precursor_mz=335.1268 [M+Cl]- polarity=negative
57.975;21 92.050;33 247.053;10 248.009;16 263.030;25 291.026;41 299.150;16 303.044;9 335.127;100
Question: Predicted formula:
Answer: C16H20N4O2
Question: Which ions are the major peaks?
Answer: 299.150 C16H19N4O2-; 92.050 C6H6N-
Question: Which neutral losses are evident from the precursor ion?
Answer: ClH (hydrogen chloride) to 299.150
Question: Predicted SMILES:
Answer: O=C(Nc1ccccc1)Nc1cnn(CC2CCOCC2)c1
Question: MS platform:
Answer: Orbitrap ID-X
Question: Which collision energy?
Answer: NCE 15/20/60 merged
